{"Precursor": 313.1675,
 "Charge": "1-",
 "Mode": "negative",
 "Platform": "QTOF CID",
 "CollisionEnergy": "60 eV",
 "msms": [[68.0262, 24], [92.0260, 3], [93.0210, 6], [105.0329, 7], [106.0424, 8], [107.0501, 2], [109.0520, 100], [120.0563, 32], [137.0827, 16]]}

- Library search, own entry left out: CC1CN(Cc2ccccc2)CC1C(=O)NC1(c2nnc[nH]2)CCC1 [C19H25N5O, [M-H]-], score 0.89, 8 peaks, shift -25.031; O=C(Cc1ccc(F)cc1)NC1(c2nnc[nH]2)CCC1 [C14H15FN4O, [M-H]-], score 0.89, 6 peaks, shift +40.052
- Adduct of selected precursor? [M-H]-
- Determine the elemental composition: C17H22N4O2
- What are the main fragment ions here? 137.0827 C6H9N4-, 120.0563 C6H6N3-, 109.0520 C4H5N4-, 106.0424 C5H4N3-, 68.0262 C2H2N3-
- Compute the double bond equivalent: 9
- Structure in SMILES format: c1(OC(C)C)ccccc1CC(=O)NC1(c2nnc[nH]2)CCC1
- Identify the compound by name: 2-[2-(propan-2-yloxy)phenyl]-N-[1-(4H-1,2,4-triazol-3-yl)cyclobutyl]acetamide
